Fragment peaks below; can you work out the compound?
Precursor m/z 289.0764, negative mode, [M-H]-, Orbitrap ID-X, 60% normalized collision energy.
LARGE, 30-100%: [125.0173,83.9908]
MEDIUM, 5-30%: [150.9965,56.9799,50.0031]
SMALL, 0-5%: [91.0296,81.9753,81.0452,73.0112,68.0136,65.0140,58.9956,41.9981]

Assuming [M-H]-, subtracting the adduct gives 289.0764 + 1.0073 = 290.0837 Da for the neutral.
Of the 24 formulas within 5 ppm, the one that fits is C13H14N4O2S (-0.2 ppm, RDBE 9).
With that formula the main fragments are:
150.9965 C6H3N2OS-, loss of C7H10N2O
125.0173 C5H5N2S-, loss of C8H8N2O2
83.9908 C3H2NS-, loss of C10H11N3O2
Structure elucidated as O=C(NCc1cccnc1)Nc1nc2c(s1)COCC2; its formula is C13H14N4O2S.
